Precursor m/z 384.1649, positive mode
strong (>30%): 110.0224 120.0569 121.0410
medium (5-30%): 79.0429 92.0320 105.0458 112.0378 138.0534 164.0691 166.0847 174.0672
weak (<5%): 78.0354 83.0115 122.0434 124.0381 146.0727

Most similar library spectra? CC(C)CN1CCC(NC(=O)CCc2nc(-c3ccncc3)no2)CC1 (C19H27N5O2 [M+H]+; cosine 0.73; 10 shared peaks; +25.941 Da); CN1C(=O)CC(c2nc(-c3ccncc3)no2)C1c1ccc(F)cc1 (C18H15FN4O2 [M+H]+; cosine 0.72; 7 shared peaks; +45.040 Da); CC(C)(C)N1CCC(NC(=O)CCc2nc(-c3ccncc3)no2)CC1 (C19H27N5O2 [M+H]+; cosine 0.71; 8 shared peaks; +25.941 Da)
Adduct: [M+H]+
Proposed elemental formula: C17H20F3N5O2
Structure, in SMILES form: O=C(CCc1nc(-c2ccncc2)no1)NC1CCN(CC(F)(F)F)CC1
Which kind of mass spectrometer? Bruker timsTOF Pro 2
Energy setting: 60 eV
CCS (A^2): 183.3
